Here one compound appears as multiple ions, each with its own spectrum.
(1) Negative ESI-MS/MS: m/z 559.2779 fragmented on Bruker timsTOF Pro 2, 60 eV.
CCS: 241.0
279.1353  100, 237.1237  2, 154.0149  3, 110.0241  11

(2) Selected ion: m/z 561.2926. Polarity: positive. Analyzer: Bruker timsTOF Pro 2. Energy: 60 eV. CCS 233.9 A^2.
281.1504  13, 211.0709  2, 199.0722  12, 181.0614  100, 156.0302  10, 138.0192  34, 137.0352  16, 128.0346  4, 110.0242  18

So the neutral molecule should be 280.1426 from 559.2779 as [2M-H]-; 280.1427 from 561.2926 as [2M+H]+.
{"formula": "C14H20N2O4", "fragments": "from the [2M+H]+ precursor, 281.1504 C14H21N2O4+; 181.0614 C8H9N2O3+; 138.0192 C6H4NO3+; 137.0352 C6H5N2O2+; 110.0242 C5H4NO2+", "smiles": "CC(C)CC1COCCN1C(=O)c1cc(O)cc(O)n1"}
